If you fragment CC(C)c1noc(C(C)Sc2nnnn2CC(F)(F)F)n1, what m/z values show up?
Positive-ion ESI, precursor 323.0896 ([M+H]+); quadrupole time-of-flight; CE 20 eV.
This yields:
above 30% of base peak	101.0173	143.0645	171.0593
5-30%	74.0069	115.0332	129.0123
below 5%	102.0377	323.0907
